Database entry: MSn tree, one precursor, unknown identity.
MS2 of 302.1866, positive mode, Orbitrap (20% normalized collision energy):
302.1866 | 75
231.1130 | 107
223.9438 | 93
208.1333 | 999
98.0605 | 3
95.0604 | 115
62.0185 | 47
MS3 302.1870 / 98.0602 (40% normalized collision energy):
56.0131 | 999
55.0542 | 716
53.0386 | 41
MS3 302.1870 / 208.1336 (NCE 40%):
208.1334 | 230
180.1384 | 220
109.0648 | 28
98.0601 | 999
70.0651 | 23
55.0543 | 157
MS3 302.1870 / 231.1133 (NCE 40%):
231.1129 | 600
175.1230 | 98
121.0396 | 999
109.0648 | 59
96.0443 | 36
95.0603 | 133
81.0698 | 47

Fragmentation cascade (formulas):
C17H24N3O2+, minus C12H16N2O gives C5H8NO+
C17H24N3O2+, minus C5H6N2 gives C12H18NO2+
C17H24N3O2+, minus C4H9N gives C13H15N2O2+
{"adduct": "[M+H]+", "formula": "C17H23N3O2", "smiles": "O=C(Nc1ccncc1)C1CCCCC1C(=O)N1CCCC1"}
